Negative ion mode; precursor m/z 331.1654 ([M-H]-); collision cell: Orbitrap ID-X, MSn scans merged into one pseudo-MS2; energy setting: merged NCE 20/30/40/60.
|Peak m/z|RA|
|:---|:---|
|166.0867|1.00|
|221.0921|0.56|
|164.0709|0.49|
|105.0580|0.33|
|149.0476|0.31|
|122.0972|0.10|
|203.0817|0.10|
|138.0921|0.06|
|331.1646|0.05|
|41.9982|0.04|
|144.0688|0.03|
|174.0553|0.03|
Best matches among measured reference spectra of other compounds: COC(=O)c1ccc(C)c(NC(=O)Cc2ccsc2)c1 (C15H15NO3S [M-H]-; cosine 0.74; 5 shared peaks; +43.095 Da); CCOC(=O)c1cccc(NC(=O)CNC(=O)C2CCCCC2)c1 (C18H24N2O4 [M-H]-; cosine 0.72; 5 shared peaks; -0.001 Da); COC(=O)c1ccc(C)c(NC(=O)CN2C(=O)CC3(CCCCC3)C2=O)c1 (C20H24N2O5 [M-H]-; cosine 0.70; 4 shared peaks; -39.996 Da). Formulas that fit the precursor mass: C12H25N6O3P (+0.3 ppm), C13H24F4N2O3 (+1.1 ppm), C18H24N2O4 (-2.8 ppm), C16H23F3N2O2 (+4.6 ppm), C11H24N8O2S (-4.9 ppm); 18 CHNOPSFCl formulas within 5 ppm. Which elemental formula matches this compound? C18H24N2O4. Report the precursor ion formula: C18H23N2O4-. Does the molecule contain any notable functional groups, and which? ester, amide, methoxy, benzene ring. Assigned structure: COC(=O)c1ccc(NC(=O)CNC(=O)C2CCCCC2)c(C)c1.
